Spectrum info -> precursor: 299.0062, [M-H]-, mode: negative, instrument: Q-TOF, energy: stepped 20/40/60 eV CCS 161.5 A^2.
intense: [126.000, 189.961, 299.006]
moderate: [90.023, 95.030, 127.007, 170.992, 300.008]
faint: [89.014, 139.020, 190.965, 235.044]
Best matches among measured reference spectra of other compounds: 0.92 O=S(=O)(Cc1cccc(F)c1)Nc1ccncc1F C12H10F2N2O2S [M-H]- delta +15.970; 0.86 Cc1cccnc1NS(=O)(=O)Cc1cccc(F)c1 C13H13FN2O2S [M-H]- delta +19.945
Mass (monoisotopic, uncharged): 300.0136
Which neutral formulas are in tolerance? C12H10ClFN2O2S (-0.3 ppm), C9H9Cl2F3N4 (-7.2 ppm), C17H10Cl2O (+8.7 ppm); 74 CHNOPSFCl formulas within 10 ppm
Formula: C12H10ClFN2O2S
Identify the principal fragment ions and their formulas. 189.961 C5H3ClN2O2S-, 170.992 C7H4FO2S-, 95.030 C6H4F-, 90.023 C5H2N2-
Inferred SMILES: O=S(=O)(Cc1cccc(F)c1)Nc1cc(Cl)ccn1
